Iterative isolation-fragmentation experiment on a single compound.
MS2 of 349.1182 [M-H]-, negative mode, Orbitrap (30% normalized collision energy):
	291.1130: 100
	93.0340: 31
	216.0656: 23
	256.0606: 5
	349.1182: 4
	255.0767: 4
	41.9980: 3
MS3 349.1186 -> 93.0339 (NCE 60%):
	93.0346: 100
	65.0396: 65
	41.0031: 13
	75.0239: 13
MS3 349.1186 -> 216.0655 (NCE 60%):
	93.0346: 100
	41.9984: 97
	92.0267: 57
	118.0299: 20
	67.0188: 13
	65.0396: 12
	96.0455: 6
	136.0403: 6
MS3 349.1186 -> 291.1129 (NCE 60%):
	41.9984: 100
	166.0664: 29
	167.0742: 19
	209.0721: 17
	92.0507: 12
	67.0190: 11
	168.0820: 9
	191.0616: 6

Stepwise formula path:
C20H17N2O4- -(C14H12N2O3)-> C6H5O-
C20H17N2O4- -(C2H2O2)-> C18H15N2O2-
Formula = C20H18N2O4
Smiles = O=C(COc1ccccc1)Nc1cccc(C(=O)NCc2ccco2)c1
